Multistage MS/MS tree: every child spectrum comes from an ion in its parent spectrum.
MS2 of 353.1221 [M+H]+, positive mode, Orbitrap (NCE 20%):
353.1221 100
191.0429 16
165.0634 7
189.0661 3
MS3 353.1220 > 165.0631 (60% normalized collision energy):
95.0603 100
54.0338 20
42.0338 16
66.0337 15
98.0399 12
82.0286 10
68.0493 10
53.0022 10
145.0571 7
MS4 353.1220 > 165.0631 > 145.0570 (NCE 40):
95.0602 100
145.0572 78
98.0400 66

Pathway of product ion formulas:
C16H16F3N4O2+ -(C10H8N2O2)-> C6H8F3N2+ -(FH)-> C6H7F2N2+
formula: C16H15F3N4O2
smiles: c12cc(NC(=O)c3cn(CC(F)(F)F)nc3C)ccc1CCNC2=O
